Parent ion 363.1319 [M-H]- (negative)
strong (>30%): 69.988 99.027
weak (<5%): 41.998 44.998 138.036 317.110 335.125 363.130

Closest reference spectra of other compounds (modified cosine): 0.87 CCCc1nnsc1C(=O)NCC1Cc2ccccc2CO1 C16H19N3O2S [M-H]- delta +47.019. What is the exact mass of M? 364.1392. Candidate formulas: C17H24N4OS2 (+0.1 ppm), C9H26ClFN8S2 (-0.7 ppm), C17H16N8O2 (-1.2 ppm), C15H25ClN2O6 (-2.6 ppm), C11H21ClN8O4 (+4.8 ppm); 52 CHNOPSFCl formulas within 5 ppm. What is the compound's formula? C17H24N4OS2. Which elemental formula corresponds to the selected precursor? C17H23N4OS2-. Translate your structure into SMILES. CCCc1nnsc1C(=O)NCCN1CCC(c2cccs2)CC1. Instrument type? Orbitrap ID-X, MSn scans merged into one pseudo-MS2. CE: NCE 15/20/40/60 merged.
